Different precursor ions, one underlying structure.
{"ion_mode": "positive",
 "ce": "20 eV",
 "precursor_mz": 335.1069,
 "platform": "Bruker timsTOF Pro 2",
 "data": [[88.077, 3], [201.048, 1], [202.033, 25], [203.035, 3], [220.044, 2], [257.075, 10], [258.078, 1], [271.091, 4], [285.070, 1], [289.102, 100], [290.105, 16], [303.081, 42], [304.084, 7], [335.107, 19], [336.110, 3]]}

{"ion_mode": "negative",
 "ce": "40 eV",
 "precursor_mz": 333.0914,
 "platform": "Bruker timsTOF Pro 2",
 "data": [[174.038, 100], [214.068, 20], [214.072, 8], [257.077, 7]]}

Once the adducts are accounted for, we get 334.0996 from 335.1069 as [M+H]+, 334.0987 from 333.0914 as [M-H]-.
Q: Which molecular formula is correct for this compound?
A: C16H18N2O4S
Q: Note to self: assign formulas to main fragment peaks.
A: from the [M-H]- precursor, 257.077 C14H13N2OS-, 174.038 C10H8NS-
Q: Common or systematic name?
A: 3-methoxy-2-methyl-2-{[2-(2-methylphenyl)-1,3-thiazol-4-yl]formamido}propanoic acid
Q: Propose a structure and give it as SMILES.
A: COCC(C)(NC(=O)c1csc(-c2ccccc2C)n1)C(=O)O
